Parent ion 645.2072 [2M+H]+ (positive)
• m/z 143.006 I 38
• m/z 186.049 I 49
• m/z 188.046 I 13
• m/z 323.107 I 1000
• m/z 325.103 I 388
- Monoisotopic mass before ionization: 322.0997
- Which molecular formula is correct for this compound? C15H16ClFN4O
- Write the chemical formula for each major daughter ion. 323.107 C15H17ClFN4O+, 143.006 C7H5ClF+
- SMILES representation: CN(Cc1cc(Cl)ccc1F)C(=O)C1CCc2nncn2C1
- Which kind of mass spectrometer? Bruker timsTOF Pro 2
- Collision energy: stepped 20/40/60 eV
- CCS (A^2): 243.0
